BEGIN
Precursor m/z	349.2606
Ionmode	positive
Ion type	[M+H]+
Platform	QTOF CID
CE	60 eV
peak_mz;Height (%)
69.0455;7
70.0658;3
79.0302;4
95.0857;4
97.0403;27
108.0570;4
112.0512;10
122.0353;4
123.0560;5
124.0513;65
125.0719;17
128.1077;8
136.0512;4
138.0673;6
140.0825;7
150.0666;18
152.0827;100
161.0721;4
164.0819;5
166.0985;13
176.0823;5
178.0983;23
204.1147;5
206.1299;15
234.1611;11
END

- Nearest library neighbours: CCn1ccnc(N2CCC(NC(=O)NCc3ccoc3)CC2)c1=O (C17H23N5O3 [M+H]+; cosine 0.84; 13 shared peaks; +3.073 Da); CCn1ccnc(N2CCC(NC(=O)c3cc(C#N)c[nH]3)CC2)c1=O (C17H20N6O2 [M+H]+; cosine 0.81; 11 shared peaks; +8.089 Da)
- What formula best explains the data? C19H32N4O2
- Assigned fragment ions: 178.0983 C9H12N3O+, 152.0827 C7H10N3O+, 150.0666 C7H8N3O+, 124.0513 C5H6N3O+, 97.0403 C4H5N2O+
- What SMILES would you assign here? CCn1ccnc(N2CCC(CCN3CC(C)OC(C)C3)CC2)c1=O
